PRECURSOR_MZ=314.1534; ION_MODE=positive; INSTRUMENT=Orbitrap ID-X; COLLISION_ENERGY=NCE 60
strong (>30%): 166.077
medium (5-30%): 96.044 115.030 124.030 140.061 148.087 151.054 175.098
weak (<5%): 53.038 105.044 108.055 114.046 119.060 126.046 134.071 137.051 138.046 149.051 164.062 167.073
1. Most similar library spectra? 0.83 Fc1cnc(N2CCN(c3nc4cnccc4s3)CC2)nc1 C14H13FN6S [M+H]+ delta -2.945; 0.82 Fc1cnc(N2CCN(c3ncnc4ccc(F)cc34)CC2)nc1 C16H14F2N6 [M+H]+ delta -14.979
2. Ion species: [M+H]+
3. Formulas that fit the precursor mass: C12H17F2N7O (-0.5 ppm), C13H25ClFNO4 (+1.6 ppm), C22H19NO (-1.7 ppm), C15H16FN7 (+3.2 ppm), C8H24N7O2PS (+3.6 ppm); 16 CHNOPSFCl formulas within 5 ppm
4. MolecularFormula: C15H16FN7
5. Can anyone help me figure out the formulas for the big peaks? 175.098 C9H11N4+; 167.073 C7H8FN4+; 166.077 C8H9FN3+; 148.087 C8H10N3+; 140.061 C6H7FN3+; 134.071 C7H8N3+; 126.046 C5H5FN3+; 124.030 C5H3FN3+
6. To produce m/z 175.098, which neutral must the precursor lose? C6H6FN3
7. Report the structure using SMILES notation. c1(F)cnc(N2CCN(c3cc(C)nc4ccnn34)CC2)nc1
